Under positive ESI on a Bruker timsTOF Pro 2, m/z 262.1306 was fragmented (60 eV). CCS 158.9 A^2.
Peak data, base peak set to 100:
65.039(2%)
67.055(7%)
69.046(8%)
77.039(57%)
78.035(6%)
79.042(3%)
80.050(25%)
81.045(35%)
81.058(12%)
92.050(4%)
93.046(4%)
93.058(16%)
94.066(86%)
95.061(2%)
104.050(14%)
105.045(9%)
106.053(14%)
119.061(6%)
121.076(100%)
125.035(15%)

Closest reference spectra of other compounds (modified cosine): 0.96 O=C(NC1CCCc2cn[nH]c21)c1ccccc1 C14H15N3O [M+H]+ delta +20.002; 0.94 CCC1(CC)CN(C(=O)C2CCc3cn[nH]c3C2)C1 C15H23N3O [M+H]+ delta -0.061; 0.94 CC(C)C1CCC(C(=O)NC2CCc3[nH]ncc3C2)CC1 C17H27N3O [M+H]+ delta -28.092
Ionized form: [M+H]+
Formula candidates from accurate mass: C9H16FN5O3 (-1.5 ppm), C12H15N5O2 (+2.9 ppm), C12H23NOS2 (+4.7 ppm), C9H19ClF3N3 (+5.2 ppm); 11 CHNOPSFCl formulas within 10 ppm
Give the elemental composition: C12H15N5O2
Identify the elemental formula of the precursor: C12H16N5O2+
Anyone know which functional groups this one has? amide, imidazole, pyrazole
Substance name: 1-methyl-2-oxo-N-(4,5,6,7-tetrahydro-1H-indazol-7-yl)-2,3-dihydro-1H-imidazole-4-carboxamide
Structure, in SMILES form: Cn1cc(C(=O)NC2CCCc3cn[nH]c32)[nH]c1=O
